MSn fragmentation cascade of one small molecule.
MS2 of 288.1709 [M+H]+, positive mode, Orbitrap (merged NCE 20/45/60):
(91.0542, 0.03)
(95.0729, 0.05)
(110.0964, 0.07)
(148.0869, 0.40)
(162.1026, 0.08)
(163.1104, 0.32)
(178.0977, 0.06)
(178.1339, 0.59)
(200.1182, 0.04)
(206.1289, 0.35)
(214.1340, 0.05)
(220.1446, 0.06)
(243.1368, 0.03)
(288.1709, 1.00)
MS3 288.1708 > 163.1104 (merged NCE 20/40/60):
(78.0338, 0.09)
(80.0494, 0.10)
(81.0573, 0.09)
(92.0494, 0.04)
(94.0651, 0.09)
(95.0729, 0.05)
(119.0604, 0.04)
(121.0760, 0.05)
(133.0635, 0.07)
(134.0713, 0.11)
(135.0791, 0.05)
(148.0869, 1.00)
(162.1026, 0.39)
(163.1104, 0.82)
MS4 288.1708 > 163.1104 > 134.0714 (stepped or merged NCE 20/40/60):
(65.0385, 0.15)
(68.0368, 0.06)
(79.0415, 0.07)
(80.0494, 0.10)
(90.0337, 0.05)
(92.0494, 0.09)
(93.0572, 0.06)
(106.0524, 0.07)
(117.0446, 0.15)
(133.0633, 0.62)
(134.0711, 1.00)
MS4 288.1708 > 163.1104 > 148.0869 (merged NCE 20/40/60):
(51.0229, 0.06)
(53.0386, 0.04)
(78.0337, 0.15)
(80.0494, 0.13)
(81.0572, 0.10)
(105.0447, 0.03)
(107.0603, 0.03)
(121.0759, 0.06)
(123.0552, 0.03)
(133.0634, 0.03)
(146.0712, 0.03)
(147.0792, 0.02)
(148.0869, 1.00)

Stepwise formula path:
C16H22N3O2+ -(C7H9O2)-> C9H13N3+ -(C2H5)-> C7H8N3+
C16H22N3O2+ -(C7H9O2)-> C9H13N3+ -(CH3)-> C8H10N3+
Molecular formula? C16H21N3O2. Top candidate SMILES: CC(C)(C)c1ccnc(N2CCOC(c3ccco3)C2)n1.
